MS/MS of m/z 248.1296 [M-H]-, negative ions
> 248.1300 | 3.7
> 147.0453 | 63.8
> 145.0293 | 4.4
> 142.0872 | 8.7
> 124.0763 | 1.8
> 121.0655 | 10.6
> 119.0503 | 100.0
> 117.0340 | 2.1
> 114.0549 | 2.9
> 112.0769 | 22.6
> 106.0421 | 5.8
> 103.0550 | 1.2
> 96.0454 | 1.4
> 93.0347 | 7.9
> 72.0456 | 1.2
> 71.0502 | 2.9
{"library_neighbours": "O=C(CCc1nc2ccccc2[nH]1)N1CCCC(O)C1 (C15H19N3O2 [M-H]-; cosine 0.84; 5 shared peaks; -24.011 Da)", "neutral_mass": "249.1365", "formula": "C14H19NO3", "smiles": "CC1(NC(=O)CCc2ccccc2O)CCOC1", "name": "3-(2-hydroxyphenyl)-N-(3-methyloxolan-3-yl)propanamide", "instrument": "Bruker timsTOF Pro 2", "collision_energy": "40 eV", "ccs": "157.6"}
